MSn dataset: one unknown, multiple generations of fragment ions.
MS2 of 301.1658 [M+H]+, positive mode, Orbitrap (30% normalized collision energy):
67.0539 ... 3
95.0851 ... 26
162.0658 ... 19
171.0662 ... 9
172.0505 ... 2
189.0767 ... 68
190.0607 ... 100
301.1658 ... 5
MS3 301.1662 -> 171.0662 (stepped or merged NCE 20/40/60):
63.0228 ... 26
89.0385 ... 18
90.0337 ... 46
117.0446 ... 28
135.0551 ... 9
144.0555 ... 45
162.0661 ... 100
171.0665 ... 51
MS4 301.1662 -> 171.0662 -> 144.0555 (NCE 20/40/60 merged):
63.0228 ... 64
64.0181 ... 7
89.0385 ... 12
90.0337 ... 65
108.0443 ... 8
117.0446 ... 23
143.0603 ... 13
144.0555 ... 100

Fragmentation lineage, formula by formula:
C16H21N4O2+ -(C7H14O2)-> C9H7N4+ -(CHN)-> C8H6N3+
Q: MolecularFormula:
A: C16H20N4O2
Q: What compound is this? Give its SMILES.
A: O=C(NC1CCC(CO)CC1)c1ccc(-c2cn[nH]c2)cn1
